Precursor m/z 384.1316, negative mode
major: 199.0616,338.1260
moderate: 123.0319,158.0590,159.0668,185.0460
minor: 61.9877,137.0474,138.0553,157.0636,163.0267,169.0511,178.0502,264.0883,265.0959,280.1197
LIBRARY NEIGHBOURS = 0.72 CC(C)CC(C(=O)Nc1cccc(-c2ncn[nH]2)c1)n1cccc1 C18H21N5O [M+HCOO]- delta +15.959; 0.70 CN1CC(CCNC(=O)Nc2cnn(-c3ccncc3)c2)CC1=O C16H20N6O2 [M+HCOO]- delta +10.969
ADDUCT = [M+HCOO]-
FORMULA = C17H17N5O3
PRECURSOR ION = C18H18N5O5-
SMILES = n1(CC(=O)Nc2cccc(-c3ncn[nH]3)c2)cc(OC)c(=O)cc1C
INSTRUMENT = Orbitrap ID-X
COLLISION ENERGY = merged NCE 15/20/60
